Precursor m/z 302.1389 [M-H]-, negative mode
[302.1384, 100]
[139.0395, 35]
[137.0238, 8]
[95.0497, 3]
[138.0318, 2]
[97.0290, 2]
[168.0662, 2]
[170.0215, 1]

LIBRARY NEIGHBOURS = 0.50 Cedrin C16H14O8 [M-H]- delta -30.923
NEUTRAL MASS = 303.1471
CANDIDATE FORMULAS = C7H23Cl2N9 (+2.7 ppm), C17H21NO4 (-2.9 ppm), C8H23FN5O4P (-3.3 ppm); 11 CHNOPSFCl formulas within 5 ppm
FORMULA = C17H21NO4
GROUPS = phenol; alcohol; secondary amine; benzene ring
SMILES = c1(CC(C)NCC(O)c2cc(O)cc(O)c2)ccc(O)cc1
NAME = fenoterol
INSTRUMENT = Orbitrap ID-X
COLLISION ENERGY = NCE 20
